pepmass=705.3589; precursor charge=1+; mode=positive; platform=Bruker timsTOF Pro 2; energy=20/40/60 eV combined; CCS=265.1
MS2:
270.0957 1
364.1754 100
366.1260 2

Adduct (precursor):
[2M+Na]+
What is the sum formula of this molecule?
C18H23N5O2
Substance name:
3-(dicyclopropylmethyl)-1-{1-[(4-methoxyphenyl)methyl]-1H-1,2,4-triazol-3-yl}urea
Report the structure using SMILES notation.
C1CC1C(NC(=O)Nc1ncn(Cc2ccc(OC)cc2)n1)C1CC1
